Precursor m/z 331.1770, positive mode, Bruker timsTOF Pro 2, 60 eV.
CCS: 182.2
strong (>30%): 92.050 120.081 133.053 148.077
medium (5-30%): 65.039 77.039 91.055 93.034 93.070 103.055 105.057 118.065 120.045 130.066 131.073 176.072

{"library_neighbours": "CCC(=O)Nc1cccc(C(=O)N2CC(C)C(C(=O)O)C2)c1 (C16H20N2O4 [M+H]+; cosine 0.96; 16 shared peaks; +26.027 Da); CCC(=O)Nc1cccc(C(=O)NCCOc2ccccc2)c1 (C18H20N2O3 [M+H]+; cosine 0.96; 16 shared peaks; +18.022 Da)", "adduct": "[M+H]+", "candidate_formulas": "C17H22N4O3 (+1.6 ppm), C16H27ClN2O3 (-3.9 ppm), C10H27N4O6P (+8.8 ppm); 39 CHNOPSFCl formulas within 10 ppm", "formula": "C17H22N4O3", "fragments": "176.072 C10H10NO2+, 148.077 C9H10NO+, 131.073 C9H9N+, 130.066 C9H8N+, 120.081 C8H10N+, 120.045 C7H6NO+, 92.050 C6H6N+, 77.039 C6H5+", "diagnostic_ions": "77.039 = phenyl", "smiles": "CCC(=O)Nc1cccc(C(=O)NC(c2nc(C)no2)C(C)C)c1"}
